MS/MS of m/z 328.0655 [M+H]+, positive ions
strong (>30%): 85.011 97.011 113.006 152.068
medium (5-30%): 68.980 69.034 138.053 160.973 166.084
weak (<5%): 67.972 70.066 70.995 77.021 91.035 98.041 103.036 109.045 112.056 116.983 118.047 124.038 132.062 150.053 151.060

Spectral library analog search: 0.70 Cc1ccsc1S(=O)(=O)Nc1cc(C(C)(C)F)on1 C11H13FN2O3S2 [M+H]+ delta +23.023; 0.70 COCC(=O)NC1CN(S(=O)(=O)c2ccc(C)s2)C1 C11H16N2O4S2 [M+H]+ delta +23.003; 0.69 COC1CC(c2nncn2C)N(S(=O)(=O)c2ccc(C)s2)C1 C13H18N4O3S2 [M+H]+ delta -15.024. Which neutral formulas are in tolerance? C12H8F3N5O3 (+0.9 ppm), C12H16F3NO2S2 (+2.3 ppm), C17H14ClN3S (-4.5 ppm), C11H12F3NO7 (+5.0 ppm); 79 CHNOPSFCl formulas within 10 ppm. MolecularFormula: C12H16F3NO2S2. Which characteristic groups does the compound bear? sulfonamide, piperidine, thiophene, trifluoromethyl. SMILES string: Cc1csc(S(=O)(=O)N2CC(C(F)(F)F)CCC2C)c1. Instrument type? Bruker timsTOF Pro 2. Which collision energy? 60 eV. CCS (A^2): 159.4.
